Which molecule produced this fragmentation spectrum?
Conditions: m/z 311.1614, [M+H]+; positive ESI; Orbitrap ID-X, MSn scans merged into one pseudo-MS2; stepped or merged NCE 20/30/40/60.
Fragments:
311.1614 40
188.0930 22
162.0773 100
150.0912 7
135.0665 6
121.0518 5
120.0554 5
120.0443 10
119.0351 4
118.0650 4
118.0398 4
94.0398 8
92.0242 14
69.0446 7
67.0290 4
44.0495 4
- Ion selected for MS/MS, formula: C16H19N6O+
- Which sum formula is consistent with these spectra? C16H18N6O
- Sum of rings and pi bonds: 11
- Best-matching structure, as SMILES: c1nc(N2CCN(c3ccccc3OC)CC2)nc(N)c1C#N
